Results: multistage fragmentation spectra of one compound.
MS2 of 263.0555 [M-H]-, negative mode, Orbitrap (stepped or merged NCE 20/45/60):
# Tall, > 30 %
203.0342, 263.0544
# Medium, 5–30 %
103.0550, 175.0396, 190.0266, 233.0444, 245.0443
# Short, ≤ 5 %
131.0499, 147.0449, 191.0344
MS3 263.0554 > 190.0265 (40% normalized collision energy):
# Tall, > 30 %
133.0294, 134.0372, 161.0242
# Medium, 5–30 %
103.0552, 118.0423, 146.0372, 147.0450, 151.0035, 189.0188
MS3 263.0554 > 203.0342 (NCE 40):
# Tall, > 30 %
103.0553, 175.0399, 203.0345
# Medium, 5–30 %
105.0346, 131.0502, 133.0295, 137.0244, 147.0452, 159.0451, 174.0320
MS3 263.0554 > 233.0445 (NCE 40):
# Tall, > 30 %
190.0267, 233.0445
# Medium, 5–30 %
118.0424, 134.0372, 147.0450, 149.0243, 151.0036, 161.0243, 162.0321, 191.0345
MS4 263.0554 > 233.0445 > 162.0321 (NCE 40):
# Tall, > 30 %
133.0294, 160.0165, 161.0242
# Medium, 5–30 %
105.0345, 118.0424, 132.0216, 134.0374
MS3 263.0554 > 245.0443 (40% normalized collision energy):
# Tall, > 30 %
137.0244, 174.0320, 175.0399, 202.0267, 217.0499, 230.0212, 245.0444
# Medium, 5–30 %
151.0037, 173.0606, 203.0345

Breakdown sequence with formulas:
C13H11O6- -(C3H5O2)-> C10H6O4-
C13H11O6- -(C2H4O2)-> C11H7O4-
C13H11O6- -(CH2O)-> C12H9O5- -(C3H3O2)-> C9H6O3-
C13H11O6- -(H2O)-> C13H9O5-
FORMULA	C13H12O6
SMILES	CC1(O)Cc2oc3cc(O)c(O)cc3c(=O)c2CO1
NAME	Penialidin F
REPORTED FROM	Penicillium simplicissimum, Penicillium janthinellum, Penicillium ianthinellum
